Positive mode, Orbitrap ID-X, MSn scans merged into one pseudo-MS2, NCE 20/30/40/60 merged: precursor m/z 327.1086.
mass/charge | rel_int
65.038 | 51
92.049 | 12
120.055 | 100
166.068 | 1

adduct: [M+H]+
formula: C16H14N4O4
fragments: 120.055 C6H6N3+
groups: carboxylic acid, carbamate, benzene ring
smiles: O=C(NC(C(=O)O)n1nnc2ccccc21)OCc1ccccc1
